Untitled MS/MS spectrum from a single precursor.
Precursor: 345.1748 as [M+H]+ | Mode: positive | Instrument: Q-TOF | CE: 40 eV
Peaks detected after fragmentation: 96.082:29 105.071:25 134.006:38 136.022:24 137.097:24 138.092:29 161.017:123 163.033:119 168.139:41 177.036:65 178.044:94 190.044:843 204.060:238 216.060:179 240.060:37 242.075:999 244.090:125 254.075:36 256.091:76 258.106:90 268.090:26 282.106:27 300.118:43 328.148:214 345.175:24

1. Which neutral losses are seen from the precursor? H3N (ammonia) to 328.148
2. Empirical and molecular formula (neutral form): C18H24N4OS
3. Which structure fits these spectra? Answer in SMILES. NC1CCCOC1C1CCN(c2cncc(-c3cccs3)n2)CC1
